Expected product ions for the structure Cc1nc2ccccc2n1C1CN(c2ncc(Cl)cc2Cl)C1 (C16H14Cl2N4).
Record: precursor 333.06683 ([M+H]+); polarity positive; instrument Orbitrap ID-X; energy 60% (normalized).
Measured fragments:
Intense (>30%): 163.96664 | Moderate (5-30%): 145.95606 [C5H2Cl2N+],159.09187 [C10H11N2+],165.02166 [C8H6ClN2+],172.96713 [C6H3Cl2N2+],200.99841 [C8H7Cl2N2+] | Faint (<5%): 109.97936 [C5HClN+],166.02949 [C8H7ClN2+]
